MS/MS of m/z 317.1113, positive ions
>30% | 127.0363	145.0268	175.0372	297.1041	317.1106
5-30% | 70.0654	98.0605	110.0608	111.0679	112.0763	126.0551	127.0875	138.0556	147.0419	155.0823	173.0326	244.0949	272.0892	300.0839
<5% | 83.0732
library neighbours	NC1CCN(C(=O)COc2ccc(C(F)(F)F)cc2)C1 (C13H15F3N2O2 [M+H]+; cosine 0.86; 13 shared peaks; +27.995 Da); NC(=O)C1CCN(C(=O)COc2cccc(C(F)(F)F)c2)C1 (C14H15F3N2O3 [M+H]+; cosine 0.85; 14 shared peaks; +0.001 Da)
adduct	[M+H]+
neutral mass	316.1035
formula	C14H15F3N2O3
fragments	300.0839 C14H13F3NO3+; 297.1041 C14H15F2N2O3+; 272.0892 C13H13F3NO2+; 244.0949 C12H13F3NO+; 175.0372 C8H6F3O+; 147.0419 C7H6F3+; 145.0268 C7H4F3+; 70.0654 C4H8N+
neutral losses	H3N (ammonia) to 300.0839; FH (hydrogen fluoride) to 297.1041; CH3NO (formamide (or NH3 + CO)) to 272.0892
diagnostic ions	70.0654 = pyrrolinium (proline/pyrrolidine immonium)
smiles	NC(=O)C1CCN(C(=O)COc2ccc(C(F)(F)F)cc2)C1
instrument	Bruker timsTOF Pro 2
collision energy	stepped 20/40/60 eV
ccs	172.3
